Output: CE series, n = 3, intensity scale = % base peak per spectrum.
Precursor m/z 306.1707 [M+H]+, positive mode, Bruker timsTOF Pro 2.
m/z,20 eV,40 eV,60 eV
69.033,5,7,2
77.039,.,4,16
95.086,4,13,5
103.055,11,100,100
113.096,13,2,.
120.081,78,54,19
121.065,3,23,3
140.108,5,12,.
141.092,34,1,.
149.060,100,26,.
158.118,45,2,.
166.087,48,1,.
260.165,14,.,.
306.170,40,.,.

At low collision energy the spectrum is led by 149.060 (C9H9O2+); at high energy, 103.055 (C8H7+) takes over.
Fragments	260.165 C16H22NO2+, 166.087 C9H12NO2+, 158.118 C8H16NO2+, 149.060 C9H9O2+, 141.092 C8H13O2+, 140.108 C8H14NO+, 121.065 C8H9O+, 120.081 C8H10N+
Formula	C17H23NO4
Smiles	c1(C(C)(NC(=O)C2CCOC2C(C)C)C(=O)O)ccccc1
